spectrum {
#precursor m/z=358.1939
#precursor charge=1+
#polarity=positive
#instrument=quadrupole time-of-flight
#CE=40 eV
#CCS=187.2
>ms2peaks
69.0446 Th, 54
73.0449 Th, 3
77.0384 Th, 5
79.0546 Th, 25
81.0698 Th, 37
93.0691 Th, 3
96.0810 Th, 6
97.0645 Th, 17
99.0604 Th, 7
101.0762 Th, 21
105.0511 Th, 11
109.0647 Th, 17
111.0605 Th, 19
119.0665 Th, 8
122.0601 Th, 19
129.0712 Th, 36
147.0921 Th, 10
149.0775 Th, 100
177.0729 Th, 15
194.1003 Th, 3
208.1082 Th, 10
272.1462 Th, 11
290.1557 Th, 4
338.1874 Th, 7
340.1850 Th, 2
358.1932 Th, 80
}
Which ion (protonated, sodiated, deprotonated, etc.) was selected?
[M+H]+
Precursor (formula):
C17H26F2N3O3+
Predicted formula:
C17H25F2N3O3
Detected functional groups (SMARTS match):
amide; alcohol; imidazole
Q: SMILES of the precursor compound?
CC(F)(F)C1(C(=O)NC2CC(Cn3ccnc3)CC2O)CCOCC1
Can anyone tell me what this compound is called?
rac-4-(1,1-difluoroethyl)-N-[(1R,2R)-2-hydroxy-4-[(1H-imidazol-1-yl)methyl]cyclopentyl]oxane-4-carboxamide
